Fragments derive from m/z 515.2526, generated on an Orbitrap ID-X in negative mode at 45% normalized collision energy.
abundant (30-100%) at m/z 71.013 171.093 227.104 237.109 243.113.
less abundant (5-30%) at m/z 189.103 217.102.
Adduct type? [M-H]-
Enter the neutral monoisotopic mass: 516.2600
So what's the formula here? C29H35F3N2O3
Determine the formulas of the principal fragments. 243.113 C14H15N2O2-; 227.104 C13H14F3-; 189.103 C11H13N2O-; 171.093 C11H11N2-; 71.013 C3H3O2-
RDB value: 12
Propose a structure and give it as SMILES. C1CCCCC1c1ccc(CON=C(C)c2ccc(CN3CC(C(=O)O)C3)c(CC)c2)cc1C(F)(F)F
Title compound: Siponimod
